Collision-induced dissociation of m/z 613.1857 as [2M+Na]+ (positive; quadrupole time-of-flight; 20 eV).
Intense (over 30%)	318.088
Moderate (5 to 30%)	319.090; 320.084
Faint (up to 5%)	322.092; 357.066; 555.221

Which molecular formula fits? C15H18ClNO3.
